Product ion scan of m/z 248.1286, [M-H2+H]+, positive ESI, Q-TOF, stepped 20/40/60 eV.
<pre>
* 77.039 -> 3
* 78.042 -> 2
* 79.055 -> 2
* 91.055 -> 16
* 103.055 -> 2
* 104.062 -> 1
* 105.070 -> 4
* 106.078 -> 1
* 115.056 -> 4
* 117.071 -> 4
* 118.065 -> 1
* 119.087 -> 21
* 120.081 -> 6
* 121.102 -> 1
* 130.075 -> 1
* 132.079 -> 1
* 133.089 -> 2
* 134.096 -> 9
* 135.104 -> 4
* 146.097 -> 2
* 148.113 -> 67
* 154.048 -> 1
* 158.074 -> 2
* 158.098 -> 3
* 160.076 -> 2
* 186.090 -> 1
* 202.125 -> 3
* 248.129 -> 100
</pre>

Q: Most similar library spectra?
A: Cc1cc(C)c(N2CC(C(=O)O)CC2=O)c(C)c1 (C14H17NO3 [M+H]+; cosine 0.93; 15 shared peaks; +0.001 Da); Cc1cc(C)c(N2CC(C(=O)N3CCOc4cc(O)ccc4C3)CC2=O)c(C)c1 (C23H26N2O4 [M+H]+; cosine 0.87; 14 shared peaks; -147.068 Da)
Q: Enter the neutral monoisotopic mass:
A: 249.1365
Q: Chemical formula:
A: C14H19NO3
Q: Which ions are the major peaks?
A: 148.113 C10H14N+; 134.096 C9H12N+; 120.081 C8H10N+; 119.087 C9H11+; 91.055 C7H7+
Q: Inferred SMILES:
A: COc1ccc2c(c1)CCCC2CNC(=O)CO
